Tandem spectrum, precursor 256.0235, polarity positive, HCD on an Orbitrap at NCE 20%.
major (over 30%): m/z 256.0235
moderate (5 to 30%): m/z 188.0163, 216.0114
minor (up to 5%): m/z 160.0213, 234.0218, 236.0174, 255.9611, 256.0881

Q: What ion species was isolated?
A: [M+H]+
Q: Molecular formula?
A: C11H7F2NO2S
Q: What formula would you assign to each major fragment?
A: 216.0114 C11H6NO2S+; 188.0163 C10H6NOS+
Q: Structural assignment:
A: O=C(O)c1sc(-c2ccccc2)nc1C(F)F
Q: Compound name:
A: 4-(difluoromethyl)-2-phenyl-1,3-thiazole-5-carboxylic acid
